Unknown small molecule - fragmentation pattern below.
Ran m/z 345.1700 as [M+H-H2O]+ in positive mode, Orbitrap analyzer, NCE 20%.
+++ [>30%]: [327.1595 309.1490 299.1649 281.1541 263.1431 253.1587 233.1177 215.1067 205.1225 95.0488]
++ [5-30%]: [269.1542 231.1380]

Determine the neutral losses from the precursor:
H2O (water) to 327.1595; CH2O2 (formic acid (or H2O + CO)) to 299.1649
Identify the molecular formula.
C20H26O6
Is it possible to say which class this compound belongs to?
Prenol lipids / Terpene lactones
functional_groups:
lactone, alcohol, furan
Structural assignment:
CC1CC(O)C2(CO)C(CO)=CCCC2C12CC(c1ccoc1)OC2=O
Family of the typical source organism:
Lamiaceae
